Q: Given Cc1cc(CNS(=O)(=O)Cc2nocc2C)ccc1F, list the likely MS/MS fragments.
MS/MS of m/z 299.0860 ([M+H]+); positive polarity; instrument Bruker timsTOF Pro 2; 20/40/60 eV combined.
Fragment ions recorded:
77.0393:9
97.0450:2
103.0546:8
123.0609:100
Ion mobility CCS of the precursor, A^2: 163.6
